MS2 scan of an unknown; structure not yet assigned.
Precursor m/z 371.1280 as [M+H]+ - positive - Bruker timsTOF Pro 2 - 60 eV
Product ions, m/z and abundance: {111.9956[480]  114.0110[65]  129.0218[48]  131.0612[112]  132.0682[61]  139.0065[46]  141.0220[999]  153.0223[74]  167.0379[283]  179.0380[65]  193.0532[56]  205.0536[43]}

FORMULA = C19H19ClN4O2
NAME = 5-chloro-2-{4-[3-(2-methoxyphenyl)-1,2,4-oxadiazol-5-yl]piperidin-1-yl}pyridine
SMILES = COc1ccccc1-c1noc(C2CCN(c3ccc(Cl)cn3)CC2)n1
